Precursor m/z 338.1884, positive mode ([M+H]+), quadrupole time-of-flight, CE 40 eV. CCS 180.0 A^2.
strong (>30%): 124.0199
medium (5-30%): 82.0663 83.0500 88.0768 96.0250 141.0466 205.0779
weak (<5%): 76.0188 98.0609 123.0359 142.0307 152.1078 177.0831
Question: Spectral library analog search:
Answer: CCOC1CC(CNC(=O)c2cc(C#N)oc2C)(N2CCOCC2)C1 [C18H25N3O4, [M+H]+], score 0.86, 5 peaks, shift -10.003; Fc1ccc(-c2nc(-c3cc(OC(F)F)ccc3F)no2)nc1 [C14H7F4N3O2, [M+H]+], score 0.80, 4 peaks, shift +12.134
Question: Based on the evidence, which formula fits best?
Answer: C17H24FN3O3
Question: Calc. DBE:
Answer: 7
Question: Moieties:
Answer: amide; tertiary amine; pyridine; morpholine; aryl fluoride
Question: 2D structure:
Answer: CCOC1CC(CNC(=O)c2ccncc2F)(N2CCOCC2)C1
